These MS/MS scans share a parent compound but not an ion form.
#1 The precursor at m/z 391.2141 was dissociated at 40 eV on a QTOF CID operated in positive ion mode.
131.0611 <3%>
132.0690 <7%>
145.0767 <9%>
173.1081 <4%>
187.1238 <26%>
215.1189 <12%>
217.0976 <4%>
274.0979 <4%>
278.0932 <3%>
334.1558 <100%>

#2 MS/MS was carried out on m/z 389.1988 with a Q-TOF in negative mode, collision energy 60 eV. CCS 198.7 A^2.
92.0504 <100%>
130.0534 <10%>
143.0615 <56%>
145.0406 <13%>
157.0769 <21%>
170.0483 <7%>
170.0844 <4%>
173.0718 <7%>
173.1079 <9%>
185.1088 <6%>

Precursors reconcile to 390.2068 from 391.2141 as [M+H]+; 390.2061 from 389.1988 as [M-H]-.
Formula: C23H26N4O2
Fragments: from the [M+H]+ precursor, 334.1558 C20H20N3O2+; 215.1189 C13H15N2O+; 187.1238 C12H15N2+; 145.0767 C9H9N2+; 132.0690 C8H8N2+
Smiles: CCCCc1nc2ccccc2n1CC(=O)Nc1ccccc1C(=O)NC1CC1
